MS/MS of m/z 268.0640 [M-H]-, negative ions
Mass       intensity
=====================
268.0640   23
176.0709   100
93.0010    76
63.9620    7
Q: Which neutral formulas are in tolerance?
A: C7H16ClN5O2S (-0.2 ppm), C15H12ClN3 (-2.6 ppm), C12H15NO4S (-3.4 ppm), C16H7N5 (+4.2 ppm), C8H8F5N5 (+4.8 ppm); 11 CHNOPSFCl formulas within 5 ppm
Q: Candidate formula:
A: C12H15NO4S
Q: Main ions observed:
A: 176.0709 C10H10NO2-, 93.0010 C2H5O2S-, 63.9620 O2S-
Q: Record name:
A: 2-(ethanesulfonyl)-1,2,3,4-tetrahydroisoquinoline-3-carboxylic acid
Q: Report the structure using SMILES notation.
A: CCS(=O)(=O)N1Cc2ccccc2CC1C(=O)O
Q: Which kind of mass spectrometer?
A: Orbitrap ID-X
Q: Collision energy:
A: NCE 20
